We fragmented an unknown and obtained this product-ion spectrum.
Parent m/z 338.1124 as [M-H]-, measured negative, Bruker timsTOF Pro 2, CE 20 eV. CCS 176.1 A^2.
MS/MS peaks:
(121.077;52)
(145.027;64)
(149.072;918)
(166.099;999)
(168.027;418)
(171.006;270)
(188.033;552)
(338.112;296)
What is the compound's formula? C16H16F3N3O2. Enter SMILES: Cc1c[nH]c(C2(NC(=O)Cc3cc(F)c(F)cc3F)CCOC2)n1.
